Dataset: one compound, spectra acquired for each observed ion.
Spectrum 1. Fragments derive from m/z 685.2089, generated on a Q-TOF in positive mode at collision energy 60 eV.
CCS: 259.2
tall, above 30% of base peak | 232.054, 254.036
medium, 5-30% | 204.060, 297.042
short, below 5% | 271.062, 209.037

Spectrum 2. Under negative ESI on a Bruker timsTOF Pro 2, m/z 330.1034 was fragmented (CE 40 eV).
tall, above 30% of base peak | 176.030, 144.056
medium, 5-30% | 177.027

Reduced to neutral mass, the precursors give 331.1098 from 685.2089 as [2M+Na]+; 331.1107 from 330.1034 as [M-H]-.
{"formula": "C15H17N5O2S", "fragments": "from the [2M+Na]+ precursor, 297.042 C12H10N4NaO2S+; 271.062 C11H12N4NaOS+; 254.036 C11H9N3NaOS+; 232.054 C11H10N3OS+", "smiles": "C1CC1NC(=O)NC(=O)C(C)Sc1nncn1-c1ccccc1"}
